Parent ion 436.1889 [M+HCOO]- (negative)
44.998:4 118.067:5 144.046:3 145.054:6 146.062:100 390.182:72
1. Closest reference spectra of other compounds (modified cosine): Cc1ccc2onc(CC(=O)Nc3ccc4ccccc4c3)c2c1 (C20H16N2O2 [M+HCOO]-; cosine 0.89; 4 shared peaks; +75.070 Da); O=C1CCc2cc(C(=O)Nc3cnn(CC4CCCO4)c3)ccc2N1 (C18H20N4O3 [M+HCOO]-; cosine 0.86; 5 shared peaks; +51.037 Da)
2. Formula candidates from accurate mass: C13H26FN9O2S (-1.8 ppm), C22H30ClNO3 (-1.9 ppm), C11H29N5O10 (-1.9 ppm), C23H25N3O3 (+2.8 ppm), C15H26F5N3O3 (+3.2 ppm); 40 CHNOPSFCl formulas within 5 ppm
3. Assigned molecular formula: C23H25N3O3
4. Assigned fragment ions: 390.182 C23H24N3O3-, 146.062 C9H8NO-, 145.054 C9H7NO-, 144.046 C9H6NO-, 118.067 C8H8N-
5. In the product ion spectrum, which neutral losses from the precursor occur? CH2O2 (formic acid from the adduct) to 390.182
6. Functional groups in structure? amide; lactam; benzene ring; piperidine
7. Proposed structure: c1cc(C(=O)N2CCC(NC(=O)Cc3ccc4c(c3)NC(=O)C4)CC2)ccc1C
8. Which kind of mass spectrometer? Orbitrap ID-X
9. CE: stepped or merged NCE 15/20/60
